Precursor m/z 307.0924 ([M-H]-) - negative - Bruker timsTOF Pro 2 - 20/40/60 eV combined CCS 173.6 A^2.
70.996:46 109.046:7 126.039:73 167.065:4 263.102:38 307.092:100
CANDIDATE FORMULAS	C15H17FN2O2S (+0.6 ppm), C15H14F6 (-1.0 ppm), C15H12N6O2 (-8.1 ppm); 55 CHNOPSFCl formulas within 10 ppm
FORMULA	C15H17FN2O2S
PRECURSOR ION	C15H16FN2O2S-
GROUPS	carboxylic acid, tertiary amine, benzene ring, thiazole, aryl fluoride
SMILES	CCc1nc(CN(C)Cc2ccc(F)cc2C(=O)O)cs1
